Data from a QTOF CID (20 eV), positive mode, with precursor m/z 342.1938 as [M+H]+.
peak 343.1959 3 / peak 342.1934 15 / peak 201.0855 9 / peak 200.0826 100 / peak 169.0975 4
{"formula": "C18H23N5O2", "groups": "amide; pyridine; piperidine; pyrazole", "smiles": "CCc1c(C(=O)N2CCCC(C(=O)NC)C2)cnn1-c1ccccn1"}
